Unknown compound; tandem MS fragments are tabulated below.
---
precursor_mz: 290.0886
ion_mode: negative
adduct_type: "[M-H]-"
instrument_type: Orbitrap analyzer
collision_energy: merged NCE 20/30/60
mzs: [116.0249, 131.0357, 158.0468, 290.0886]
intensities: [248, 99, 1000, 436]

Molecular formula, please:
C12H13N5O4
Record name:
Toyocamycin
Structure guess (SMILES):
N#Cc1cn(C2OC(CO)C(O)C2O)c2ncnc(N)c12
